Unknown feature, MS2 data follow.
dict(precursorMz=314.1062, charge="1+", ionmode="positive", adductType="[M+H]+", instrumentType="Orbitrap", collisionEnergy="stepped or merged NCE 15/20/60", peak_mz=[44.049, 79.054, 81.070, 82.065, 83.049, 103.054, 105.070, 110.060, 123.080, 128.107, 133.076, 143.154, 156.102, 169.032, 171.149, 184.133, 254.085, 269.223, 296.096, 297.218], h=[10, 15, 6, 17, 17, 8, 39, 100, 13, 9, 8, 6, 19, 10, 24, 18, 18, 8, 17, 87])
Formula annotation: C14H19NO5S
Structure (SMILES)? Cc1ccc(S(=O)(=O)N2CCOC(CC(=O)O)C2)cc1C
